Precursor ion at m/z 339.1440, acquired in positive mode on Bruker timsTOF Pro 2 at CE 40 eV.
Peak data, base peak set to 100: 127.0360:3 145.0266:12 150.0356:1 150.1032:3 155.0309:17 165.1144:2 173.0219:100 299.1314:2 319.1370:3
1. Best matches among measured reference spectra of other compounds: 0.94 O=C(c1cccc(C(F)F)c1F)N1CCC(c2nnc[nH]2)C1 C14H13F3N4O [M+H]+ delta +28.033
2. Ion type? [M+H]+
3. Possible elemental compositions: C10H22N6O5S (-1.5 ppm), C16H17F3N4O (+3.8 ppm), C15H28Cl2N2S (+5.0 ppm), C12H24Cl2N6O (-6.3 ppm); 55 CHNOPSFCl formulas within 10 ppm
4. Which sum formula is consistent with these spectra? C16H17F3N4O
5. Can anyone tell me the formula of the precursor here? C16H18F3N4O+
6. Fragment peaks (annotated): 319.1370 C16H17F2N4O+; 173.0219 C8H4F3O+; 155.0309 C8H5F2O+; 145.0266 C7H4F3+
7. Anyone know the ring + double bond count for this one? 9
8. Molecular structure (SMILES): Cc1nc(C2CCCN(C(=O)c3ccc(F)c(C(F)F)c3)C2)n[nH]1
